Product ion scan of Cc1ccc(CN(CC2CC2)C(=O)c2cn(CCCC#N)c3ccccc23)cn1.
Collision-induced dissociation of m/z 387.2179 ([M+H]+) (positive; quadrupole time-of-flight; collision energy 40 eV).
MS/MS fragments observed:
S, > 30 %	211.0872
M, 5–30 %	108.0813,106.0660,387.2191
W, ≤ 5 %	290.1656,316.1443
CCS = 194.4
